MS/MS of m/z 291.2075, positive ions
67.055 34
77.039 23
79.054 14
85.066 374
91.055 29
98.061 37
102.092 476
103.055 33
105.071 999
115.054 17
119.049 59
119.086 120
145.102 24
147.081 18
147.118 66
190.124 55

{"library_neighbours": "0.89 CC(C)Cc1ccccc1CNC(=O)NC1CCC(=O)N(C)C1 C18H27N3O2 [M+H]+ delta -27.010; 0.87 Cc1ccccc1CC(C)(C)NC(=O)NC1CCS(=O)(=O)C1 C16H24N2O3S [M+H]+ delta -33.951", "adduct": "[M+H]+", "neutral_mass": "290.1994", "formula": "C17H26N2O2", "fragments": "190.124 C12H16NO+, 147.118 C11H15+, 119.086 C9H11+, 102.092 C5H12NO+, 98.061 C5H8NO+, 85.066 C5H9O+, 67.055 C5H7+", "groups": "urea, benzene ring", "smiles": "Cc1ccc(C(C)(C)CNC(=O)NC2CCOCC2)cc1", "instrument": "Bruker timsTOF Pro 2", "collision_energy": "40 eV"}
